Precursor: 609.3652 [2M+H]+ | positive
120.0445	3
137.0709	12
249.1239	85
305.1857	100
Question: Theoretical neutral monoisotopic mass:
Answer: 304.1787
Question: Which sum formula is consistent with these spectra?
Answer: C17H24N2O3
Question: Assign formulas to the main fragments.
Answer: 305.1857 C17H25N2O3+; 249.1239 C13H17N2O3+; 137.0709 C7H9N2O+
Question: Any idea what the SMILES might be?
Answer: CC(C)(C)NC(=O)c1ccc(NC(=O)C2CCOCC2)cc1
Question: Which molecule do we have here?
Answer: N-[4-(tert-butylcarbamoyl)phenyl]oxane-4-carboxamide
Question: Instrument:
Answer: Bruker timsTOF Pro 2
Question: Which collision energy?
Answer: 40 eV
Question: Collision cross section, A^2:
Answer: 257.3
